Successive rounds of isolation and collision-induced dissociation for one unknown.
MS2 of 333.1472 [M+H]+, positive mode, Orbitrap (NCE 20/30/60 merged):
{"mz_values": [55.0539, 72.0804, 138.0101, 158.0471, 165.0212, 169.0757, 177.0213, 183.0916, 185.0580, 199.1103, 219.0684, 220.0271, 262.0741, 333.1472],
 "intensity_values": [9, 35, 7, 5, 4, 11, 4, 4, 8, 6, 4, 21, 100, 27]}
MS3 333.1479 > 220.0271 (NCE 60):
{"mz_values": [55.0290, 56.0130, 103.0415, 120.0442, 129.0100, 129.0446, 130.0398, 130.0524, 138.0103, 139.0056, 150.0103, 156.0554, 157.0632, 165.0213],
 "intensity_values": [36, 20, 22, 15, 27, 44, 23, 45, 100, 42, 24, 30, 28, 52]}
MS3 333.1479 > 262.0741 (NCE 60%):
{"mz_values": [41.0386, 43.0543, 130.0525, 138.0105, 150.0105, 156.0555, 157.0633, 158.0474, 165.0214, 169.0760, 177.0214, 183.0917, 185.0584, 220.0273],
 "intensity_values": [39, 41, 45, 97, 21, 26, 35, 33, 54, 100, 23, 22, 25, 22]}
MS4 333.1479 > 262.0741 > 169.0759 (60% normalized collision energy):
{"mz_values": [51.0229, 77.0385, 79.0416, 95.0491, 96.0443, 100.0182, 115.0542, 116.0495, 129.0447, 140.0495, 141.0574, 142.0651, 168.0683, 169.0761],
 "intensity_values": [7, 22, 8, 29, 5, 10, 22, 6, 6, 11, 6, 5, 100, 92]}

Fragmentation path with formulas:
C17H22ClN4O+ -(C7H15N)-> C10H7ClN3O+
C17H22ClN4O+ -(C4H9N)-> C13H13ClN3O+ -(C2H4ClNO)-> C11H9N2+
formula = C17H21ClN4O
smiles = CC1CN(C(=O)Nc2cnn(-c3ccccc3Cl)c2C(C)C)C1
